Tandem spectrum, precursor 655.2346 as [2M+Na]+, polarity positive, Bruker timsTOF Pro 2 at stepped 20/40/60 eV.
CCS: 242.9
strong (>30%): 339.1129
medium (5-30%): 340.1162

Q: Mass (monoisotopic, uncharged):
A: 316.1223
Q: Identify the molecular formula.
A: C17H17FN2O3
